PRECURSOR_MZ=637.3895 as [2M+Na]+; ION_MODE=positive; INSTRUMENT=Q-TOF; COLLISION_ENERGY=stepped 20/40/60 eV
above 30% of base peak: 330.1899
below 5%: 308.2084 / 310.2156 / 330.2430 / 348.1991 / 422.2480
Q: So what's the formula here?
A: C15H25N5O2
